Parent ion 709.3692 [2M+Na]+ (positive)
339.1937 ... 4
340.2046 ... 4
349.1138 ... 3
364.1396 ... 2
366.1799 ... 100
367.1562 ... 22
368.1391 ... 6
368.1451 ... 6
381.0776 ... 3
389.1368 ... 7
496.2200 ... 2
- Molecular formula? C19H25N3O3
- Which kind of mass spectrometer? Bruker timsTOF Pro 2
- Collision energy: 20 eV
- Collision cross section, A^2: 258.4
